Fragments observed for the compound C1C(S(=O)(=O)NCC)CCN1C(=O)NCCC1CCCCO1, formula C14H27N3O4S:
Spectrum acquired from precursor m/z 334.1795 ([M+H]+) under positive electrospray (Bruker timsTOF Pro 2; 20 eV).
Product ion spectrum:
334.180 <76> [C14H28N3O4S+]
289.122 <2> [C12H21N2O4S+]
234.092 <2> [C8H16N3O3S+]
222.090 <3> [C7H16N3O3S+]
205.064 <6> [C7H13N2O3S+]
181.082 <5>
179.085 <100>
156.103 <8> [C8H14NO2+]
111.081 <3> [C7H11O+]
